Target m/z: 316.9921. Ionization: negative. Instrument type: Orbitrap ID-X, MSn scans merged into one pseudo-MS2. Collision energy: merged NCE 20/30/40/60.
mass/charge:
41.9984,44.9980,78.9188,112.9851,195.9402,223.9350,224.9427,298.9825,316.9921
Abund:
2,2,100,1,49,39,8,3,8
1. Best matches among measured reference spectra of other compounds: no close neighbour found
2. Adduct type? [M-H]-
3. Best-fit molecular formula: C14H11BrN2O2
4. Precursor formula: C14H10BrN2O2-
5. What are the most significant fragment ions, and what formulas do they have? 298.9825 C14H8BrN2O-; 224.9427 C8H4BrNO2-; 223.9350 C8H3BrNO2-; 195.9402 C7H3BrNO-; 78.9188 Br-
6. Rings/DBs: 10
7. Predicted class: Organoheterocyclic compounds > Indoles and derivatives > Indolines
8. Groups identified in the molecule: lactam; alcohol; benzene ring; pyridine; aryl bromide
9. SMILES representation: O=C1Nc2ccc(Br)cc2C1(O)Cc1ccccn1
